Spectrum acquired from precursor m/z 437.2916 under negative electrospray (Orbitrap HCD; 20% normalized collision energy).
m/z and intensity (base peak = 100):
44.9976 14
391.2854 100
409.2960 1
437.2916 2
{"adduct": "[M+HCOO]-", "neutral_mass": "392.2927", "candidate_formulas": "C25H36N4 (-1.5 ppm), C24H40O4 (+1.9 ppm), C22H45FS2 (-3.2 ppm), C19H41ClN4O2 (+4.1 ppm); 10 CHNOPSFCl formulas within 5 ppm", "formula": "C24H40O4", "fragments": "391.2854 C24H39O4-; 44.9976 CHO2-", "rdbe": "5", "class": "Steroids and steroid derivatives / Bile acids, alcohols and derivatives", "smiles": "C1CC(C(C)CCC(=O)O)C2(C)CCC3C(C(O)CC4CC(O)CCC43C)C12"}
